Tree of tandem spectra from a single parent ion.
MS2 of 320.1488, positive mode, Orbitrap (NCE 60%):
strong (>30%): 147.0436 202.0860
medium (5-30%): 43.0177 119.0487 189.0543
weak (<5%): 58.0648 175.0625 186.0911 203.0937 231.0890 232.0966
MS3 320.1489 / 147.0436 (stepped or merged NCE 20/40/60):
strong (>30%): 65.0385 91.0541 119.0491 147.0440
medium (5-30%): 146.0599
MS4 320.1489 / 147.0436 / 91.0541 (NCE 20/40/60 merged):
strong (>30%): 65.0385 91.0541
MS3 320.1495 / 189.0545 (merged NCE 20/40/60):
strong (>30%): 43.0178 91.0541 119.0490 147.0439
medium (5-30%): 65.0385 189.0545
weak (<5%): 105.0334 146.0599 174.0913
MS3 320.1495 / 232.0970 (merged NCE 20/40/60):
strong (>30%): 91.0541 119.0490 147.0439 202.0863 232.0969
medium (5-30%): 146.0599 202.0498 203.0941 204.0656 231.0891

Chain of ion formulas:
C17H22NO5+, minus C8H15NO3 gives C9H7O2+, minus C2O2 gives C7H7+
C17H22NO5+, minus C6H13NO2 gives C11H9O3+
C17H22NO5+, minus C4H8O2 gives C13H14NO3+
By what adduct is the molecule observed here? [M+H]+
Formula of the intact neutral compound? C17H21NO5
Give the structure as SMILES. C(CCN1C(=O)C(O)=C(C(C)=O)C1c1ccc(O)cc1)OCC
Identified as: 4-acetyl-1-(3-ethoxypropyl)-3-hydroxy-5-(4-hydroxyphenyl)-1,5-dihydro-2H-pyrrol-2-one
